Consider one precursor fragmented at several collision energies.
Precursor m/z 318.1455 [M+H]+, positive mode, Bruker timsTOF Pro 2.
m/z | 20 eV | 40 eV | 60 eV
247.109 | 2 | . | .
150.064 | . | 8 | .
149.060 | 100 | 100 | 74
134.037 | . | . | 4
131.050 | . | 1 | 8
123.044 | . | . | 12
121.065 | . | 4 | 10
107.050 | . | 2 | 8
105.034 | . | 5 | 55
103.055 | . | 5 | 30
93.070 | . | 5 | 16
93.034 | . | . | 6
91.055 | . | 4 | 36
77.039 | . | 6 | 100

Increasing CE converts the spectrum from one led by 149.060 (C9H9O2+) to one led by 77.039 (C6H5+).
{"fragments": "149.060 C9H9O2+; 123.044 C7H7O2+; 121.065 C8H9O+; 105.034 C7H5O+; 103.055 C8H7+; 93.070 C7H9+; 91.055 C7H7+; 77.039 C6H5+", "formula": "C16H19N3O4", "smiles": "c1c(NC(=O)N(CC)Cc2cccc3c2OCCO3)noc1C"}
